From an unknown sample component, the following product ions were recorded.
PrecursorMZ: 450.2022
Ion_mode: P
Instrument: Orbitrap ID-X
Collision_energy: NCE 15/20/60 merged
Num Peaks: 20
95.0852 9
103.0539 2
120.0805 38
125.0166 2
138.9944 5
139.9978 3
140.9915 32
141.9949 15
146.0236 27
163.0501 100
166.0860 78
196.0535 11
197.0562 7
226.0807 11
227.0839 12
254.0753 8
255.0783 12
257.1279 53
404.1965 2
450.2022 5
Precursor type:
[M+H]+
Molecular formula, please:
C25H27N3O5
Which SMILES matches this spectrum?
O=C(NC(Cc1ccccc1)C(=O)O)C1CCC(Cn2c(=O)[nH]c3ccccc3c2=O)CC1
